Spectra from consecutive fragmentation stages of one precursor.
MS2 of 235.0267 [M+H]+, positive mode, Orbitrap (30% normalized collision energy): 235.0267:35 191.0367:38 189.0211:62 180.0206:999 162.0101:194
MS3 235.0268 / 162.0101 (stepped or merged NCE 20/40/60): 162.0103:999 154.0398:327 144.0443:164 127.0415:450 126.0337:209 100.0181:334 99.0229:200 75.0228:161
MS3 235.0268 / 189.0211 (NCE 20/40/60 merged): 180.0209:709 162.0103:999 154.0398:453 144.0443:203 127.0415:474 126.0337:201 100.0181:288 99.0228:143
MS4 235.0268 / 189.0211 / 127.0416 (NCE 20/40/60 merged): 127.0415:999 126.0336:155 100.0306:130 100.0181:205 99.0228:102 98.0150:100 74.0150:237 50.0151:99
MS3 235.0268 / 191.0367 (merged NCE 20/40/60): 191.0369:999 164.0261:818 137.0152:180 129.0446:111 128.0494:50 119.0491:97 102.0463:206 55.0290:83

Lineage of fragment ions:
C11H8ClN2O2+, minus CH2O2 gives C10H6ClN2+
C11H8ClN2O2+, minus CO2 gives C10H8ClN2+
1. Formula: C11H7ClN2O2
2. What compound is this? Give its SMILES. O=C(O)c1cc(-c2ccccc2Cl)ncn1
